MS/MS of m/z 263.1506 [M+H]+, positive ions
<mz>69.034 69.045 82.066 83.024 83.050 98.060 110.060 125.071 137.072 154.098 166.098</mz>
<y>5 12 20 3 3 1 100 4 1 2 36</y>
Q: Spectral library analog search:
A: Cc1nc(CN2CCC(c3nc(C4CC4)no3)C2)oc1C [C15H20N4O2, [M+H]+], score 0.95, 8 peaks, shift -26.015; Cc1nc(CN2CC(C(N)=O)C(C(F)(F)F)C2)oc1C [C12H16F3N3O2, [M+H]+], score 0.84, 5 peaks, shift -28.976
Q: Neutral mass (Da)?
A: 262.1430
Q: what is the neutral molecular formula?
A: C13H18N4O2
Q: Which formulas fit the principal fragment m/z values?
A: 166.098 C8H12N3O+; 125.071 C6H9N2O+; 110.060 C6H8NO+; 82.066 C5H8N+; 69.045 C3H5N2+
Q: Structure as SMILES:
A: Cc1noc(C2CCN(Cc3nc(C)c(C)o3)C2)n1
Q: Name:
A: 5-{1-[(4,5-dimethyl-1,3-oxazol-2-yl)methyl]pyrrolidin-3-yl}-3-methyl-1,2,4-oxadiazole
Q: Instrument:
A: Bruker timsTOF Pro 2
Q: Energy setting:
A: 40 eV
Q: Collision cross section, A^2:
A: 158.4
